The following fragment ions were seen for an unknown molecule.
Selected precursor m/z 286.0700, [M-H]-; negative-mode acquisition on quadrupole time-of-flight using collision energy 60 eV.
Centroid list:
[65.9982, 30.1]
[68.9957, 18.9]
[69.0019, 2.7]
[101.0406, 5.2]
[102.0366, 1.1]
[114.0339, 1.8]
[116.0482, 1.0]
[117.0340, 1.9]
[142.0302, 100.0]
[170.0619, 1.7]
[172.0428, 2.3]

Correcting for [M-H]-, the parent compound comes out at 286.0700 + 1.0073 = 287.0773 Da.
Taking C13H12F3NO3 from the 39 candidates at 10 ppm (+1.2 ppm error, RDBE 7).
Fragments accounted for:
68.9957 CF3-, loss of C12H11NO3
65.9982 C3NO-, loss of C10H11F3O2
Explained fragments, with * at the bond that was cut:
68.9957 *C(F)(F)F
Structure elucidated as O=C(O)C1CC1C(=O)NC(c1ccccc1)C(F)(F)F; its formula is C13H12F3NO3.
Stereochemistry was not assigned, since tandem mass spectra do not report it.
